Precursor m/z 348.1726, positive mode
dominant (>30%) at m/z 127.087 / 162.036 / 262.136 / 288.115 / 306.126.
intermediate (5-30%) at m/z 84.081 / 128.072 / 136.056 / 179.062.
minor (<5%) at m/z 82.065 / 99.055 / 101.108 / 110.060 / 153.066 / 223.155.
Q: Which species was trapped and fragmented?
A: [M+H]+
Q: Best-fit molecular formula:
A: C18H22FN3O3
Q: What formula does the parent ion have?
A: C18H23FN3O3+
Q: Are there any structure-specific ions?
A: 84.081 = tetrahydropyridinium (piperidine type)
Q: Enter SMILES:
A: CC(C)OC(=O)N1CCC(NC(=O)c2cc3c(F)cccc3[nH]2)CC1
Q: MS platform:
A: Bruker timsTOF Pro 2
Q: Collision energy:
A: 20 eV
Q: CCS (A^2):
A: 185.1
